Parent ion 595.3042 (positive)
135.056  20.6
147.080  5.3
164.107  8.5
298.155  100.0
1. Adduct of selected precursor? [2M+H]+
2. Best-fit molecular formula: C17H19N3O2
3. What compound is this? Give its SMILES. O=C(NCc1cccnc1)N1CCCC1c1ccc(O)cc1
4. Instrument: Bruker timsTOF Pro 2
5. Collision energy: 20/40/60 eV combined
6. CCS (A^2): 225.6
